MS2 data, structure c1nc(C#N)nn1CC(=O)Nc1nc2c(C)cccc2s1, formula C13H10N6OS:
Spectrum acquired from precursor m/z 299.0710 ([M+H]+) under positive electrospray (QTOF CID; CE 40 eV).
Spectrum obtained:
MZ         height     assignment
================================
80.024     32         C3H2N3+
107.035    40         C4H3N4+
117.058    26
123.027    51
148.021    78         C8H6NS+
149.029    43         C8H7NS+
150.038    399        C8H8NS+
164.017    35
164.040    44         C8H8N2S+
165.049    544        C8H9N2S+
175.033    158        C9H7N2S+
177.049    999        C9H9N2S+
179.044    72
190.044    26
191.027    329        C9H7N2OS+
212.011    267
238.026    109
